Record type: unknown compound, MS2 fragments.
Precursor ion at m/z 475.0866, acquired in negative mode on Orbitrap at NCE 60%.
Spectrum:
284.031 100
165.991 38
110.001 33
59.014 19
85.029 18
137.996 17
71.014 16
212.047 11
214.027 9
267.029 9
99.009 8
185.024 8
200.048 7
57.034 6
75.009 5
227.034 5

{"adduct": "[M-H]-", "formula": "C22H20O12", "smiles": "COc1c(OC2OC(C(=O)O)C(O)C(O)C2O)cc2oc(-c3ccccc3O)cc(=O)c2c1O"}
